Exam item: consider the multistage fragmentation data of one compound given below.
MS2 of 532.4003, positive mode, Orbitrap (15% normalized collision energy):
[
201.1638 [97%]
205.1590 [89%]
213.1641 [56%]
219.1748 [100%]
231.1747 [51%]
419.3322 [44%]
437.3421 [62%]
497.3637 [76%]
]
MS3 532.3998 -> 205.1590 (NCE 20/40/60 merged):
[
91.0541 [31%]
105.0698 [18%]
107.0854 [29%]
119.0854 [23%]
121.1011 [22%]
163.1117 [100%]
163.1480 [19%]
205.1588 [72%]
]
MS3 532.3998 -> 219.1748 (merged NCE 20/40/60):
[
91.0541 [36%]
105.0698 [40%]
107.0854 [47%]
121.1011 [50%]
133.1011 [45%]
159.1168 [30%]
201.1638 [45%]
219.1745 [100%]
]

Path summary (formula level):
C32H54NO5+ -(C18H33NO4)-> C14H21O+
C32H54NO5+ -(C17H31NO4)-> C15H23O+
Question: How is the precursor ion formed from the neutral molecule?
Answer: [M+NH4]+
Question: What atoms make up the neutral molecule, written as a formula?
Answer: C32H50O5
Question: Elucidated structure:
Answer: CC(=O)OC(CC(C)C1=C2CC(O)C3C4(C)CCC(=O)C(C)(C)C4CCC3(C)C2(C)CC1)C1OC1(C)C
Question: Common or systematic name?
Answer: Alisol B 23-acetate
Question: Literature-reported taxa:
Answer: Alisma plantago-aquatica, Alisma lanceolatum
